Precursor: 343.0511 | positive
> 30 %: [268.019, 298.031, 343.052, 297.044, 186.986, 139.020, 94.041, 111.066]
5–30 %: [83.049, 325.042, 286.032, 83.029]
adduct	[M+H]+
neutral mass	342.0434
candidate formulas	C14H15ClN2O4S (-0.8 ppm), C12H11FN4O5S (+1.2 ppm), C9H17F3O6S2 (+5.7 ppm), C17H17Cl2FS (+7.7 ppm); 127 CHNOPSFCl formulas within 10 ppm
formula	C12H11FN4O5S
precursor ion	C12H12FN4O5S+
fragments	298.031 C11H9FN3O4S+, 268.019 C10H7FN3O3S+, 186.986 C7H4FO3S+, 139.020 C7H4FO2+, 111.066 C4H7N4+
neutral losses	CH3NO (formamide (or NH3 + CO)) to 298.031
smiles	NC(=O)Cn1cc(NS(=O)(=O)c2cc(F)cc(C(=O)O)c2)cn1
name	3-{[1-(carbamoylmethyl)-1H-pyrazol-4-yl]sulfamoyl}-5-fluorobenzoic acid
instrument	Bruker timsTOF Pro 2
collision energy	20/40/60 eV combined
ccs	239.3
